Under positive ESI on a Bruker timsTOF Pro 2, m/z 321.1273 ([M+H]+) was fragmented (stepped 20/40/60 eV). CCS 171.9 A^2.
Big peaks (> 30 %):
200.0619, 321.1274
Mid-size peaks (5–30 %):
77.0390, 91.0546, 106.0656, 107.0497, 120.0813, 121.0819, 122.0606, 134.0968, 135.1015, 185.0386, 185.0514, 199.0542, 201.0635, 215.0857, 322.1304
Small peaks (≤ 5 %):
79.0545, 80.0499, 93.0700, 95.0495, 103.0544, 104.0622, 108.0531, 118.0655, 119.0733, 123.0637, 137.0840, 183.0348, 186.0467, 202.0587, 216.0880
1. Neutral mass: 320.1195
2. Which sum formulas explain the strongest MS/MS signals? 215.0857 C9H15N2O2S+, 122.0606 C7H8NO+, 120.0813 C8H10N+, 107.0497 C7H7O+, 106.0656 C7H8N+
3. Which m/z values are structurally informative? 107.0497 = hydroxybenzyl; 91.0546 = benzyl/tropylium; 77.0390 = phenyl
4. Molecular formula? C16H20N2O3S
5. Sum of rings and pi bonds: 8
6. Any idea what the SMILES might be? Cc1ccc(S(=O)(=O)NCc2ccc(O)cc2)cc1N(C)C
